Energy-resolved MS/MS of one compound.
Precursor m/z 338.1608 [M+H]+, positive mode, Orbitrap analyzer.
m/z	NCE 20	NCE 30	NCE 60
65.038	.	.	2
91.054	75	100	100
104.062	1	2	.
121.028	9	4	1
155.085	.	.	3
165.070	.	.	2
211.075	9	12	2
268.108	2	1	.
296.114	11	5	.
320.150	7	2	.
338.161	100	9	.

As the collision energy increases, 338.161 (C18H20N5O2+) gives way to 91.054 (C7H7+) as the dominant ion.
FRAGMENTS	296.114 C15H14N5O2+, 211.075 C14H11O2+, 91.054 C7H7+
FORMULA	C18H19N5O2
SMILES	CCCn1nnc(NC(=O)c2cccc(OCc3ccccc3)c2)n1
